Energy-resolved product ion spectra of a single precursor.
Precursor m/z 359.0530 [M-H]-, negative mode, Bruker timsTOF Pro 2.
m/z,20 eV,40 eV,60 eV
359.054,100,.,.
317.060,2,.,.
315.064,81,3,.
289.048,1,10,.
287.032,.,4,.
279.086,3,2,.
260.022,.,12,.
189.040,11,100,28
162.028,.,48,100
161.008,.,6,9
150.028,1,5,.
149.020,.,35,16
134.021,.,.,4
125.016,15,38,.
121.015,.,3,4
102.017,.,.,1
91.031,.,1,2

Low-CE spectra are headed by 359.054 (C14H11ClF3N4O2-); high-CE spectra are headed by 162.028 (C5H3F3N3-).
Main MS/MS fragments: 315.064 C13H11ClF3N4-; 289.048 C11H9ClF3N4-; 189.040 C6H4F3N4-; 162.028 C5H3F3N3-. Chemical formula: C14H12ClF3N4O2. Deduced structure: O=C(O)c1ccc(Cl)c(CN2CCn3c(nnc3C(F)(F)F)C2)c1.
